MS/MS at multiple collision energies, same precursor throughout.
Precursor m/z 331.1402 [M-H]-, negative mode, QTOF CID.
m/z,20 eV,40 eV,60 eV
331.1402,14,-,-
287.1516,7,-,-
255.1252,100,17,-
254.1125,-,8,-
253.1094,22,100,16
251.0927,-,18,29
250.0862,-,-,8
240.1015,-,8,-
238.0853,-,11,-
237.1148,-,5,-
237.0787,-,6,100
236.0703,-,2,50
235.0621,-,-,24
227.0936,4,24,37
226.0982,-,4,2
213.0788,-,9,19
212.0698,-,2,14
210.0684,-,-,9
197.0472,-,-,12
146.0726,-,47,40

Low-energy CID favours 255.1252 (C14H15N4O-), whereas high-energy CID favours 237.0787 (C13H9N4O-).
Q: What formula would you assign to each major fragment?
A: 255.1252 C14H15N4O-; 253.1094 C14H13N4O-; 251.0927 C14H11N4O-; 237.0787 C13H9N4O-; 227.0936 C12H11N4O-; 213.0788 C11H9N4O-; 197.0472 C10H5N4O-; 146.0726 C8H8N3-
Q: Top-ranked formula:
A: C16H20N4O4
Q: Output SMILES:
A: COCC1(C(=O)O)CCCN1C(=O)c1cnc2c(c1)c(C)nn2C
